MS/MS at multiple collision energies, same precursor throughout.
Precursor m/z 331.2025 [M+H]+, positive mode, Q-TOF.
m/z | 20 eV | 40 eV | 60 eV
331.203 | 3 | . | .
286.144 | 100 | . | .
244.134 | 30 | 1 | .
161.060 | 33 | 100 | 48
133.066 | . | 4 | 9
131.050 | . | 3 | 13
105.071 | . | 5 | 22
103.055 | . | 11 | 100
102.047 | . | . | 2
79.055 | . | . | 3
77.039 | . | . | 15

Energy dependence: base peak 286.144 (C17H20NO3+) at low CE -> 103.055 (C8H7+) at high CE.
Formula: C19H26N2O3
Smiles: CCNC(=O)CC1CCCCN1C(=O)c1cccc2c1CCOC2
Name: 2-[1-(3,4-dihydro-1H-2-benzopyran-5-carbonyl)piperidin-2-yl]-N-ethylacetamide
